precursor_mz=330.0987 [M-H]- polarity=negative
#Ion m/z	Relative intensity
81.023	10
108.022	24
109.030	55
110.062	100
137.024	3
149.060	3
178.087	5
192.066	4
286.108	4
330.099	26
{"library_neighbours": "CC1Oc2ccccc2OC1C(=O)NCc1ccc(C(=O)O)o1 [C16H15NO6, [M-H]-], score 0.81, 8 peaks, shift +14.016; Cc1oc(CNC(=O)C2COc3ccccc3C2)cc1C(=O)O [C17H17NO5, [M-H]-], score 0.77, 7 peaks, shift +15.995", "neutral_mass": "331.1056", "formula": "C17H17NO6", "fragments": "286.108 C16H16NO4-, 192.066 C10H10NO3-, 178.087 C10H12NO2-, 137.024 C7H5O3-, 110.062 C6H8NO-, 109.030 C6H5O2-, 108.022 C6H4O2-, 81.023 C4H3NO-", "neutral_losses": "CO2 (carbon dioxide) to 286.108", "groups": "carboxylic acid; amide; benzene ring; furan", "smiles": "Cc1oc(CNC(=O)C2Oc3ccccc3OC2C)cc1C(=O)O", "instrument": "Bruker timsTOF Pro 2", "collision_energy": "stepped 20/40/60 eV", "ccs": "189.4"}
